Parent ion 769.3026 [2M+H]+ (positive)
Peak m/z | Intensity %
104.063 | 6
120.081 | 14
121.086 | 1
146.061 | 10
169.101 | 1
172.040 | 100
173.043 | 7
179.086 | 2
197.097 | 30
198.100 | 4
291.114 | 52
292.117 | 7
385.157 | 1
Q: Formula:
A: C24H20N2O3
Q: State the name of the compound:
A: 1-oxo-N-{[4-(phenoxymethyl)phenyl]methyl}-1,2-dihydroisoquinoline-4-carboxamide
Q: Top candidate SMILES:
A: O=C(NCc1ccc(COc2ccccc2)cc1)c1c[nH]c(=O)c2ccccc12
Q: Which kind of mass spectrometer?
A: Bruker timsTOF Pro 2
Q: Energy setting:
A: 60 eV
Q: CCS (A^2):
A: 254.4
